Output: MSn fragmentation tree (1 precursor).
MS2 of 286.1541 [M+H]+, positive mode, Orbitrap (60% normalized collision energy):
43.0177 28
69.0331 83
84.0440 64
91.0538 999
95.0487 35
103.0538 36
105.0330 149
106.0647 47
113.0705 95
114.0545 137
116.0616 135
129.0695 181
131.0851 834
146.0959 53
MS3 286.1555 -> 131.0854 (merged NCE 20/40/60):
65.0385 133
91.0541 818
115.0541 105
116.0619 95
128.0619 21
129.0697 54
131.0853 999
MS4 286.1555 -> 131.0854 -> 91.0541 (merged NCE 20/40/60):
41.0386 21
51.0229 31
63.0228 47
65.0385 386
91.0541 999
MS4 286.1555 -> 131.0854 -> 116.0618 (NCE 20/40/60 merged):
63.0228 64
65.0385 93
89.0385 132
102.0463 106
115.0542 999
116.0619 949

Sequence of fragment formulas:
C16H20N3O2+ -(C6H9N3O2)-> C10H11+ -(C3H4)-> C7H7+
C16H20N3O2+ -(C6H9N3O2)-> C10H11+ -(CH3)-> C9H8+
1. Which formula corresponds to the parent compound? C16H19N3O2
2. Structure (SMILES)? Cc1cc(CNC(=O)N2CCCC2c2ccccc2)no1
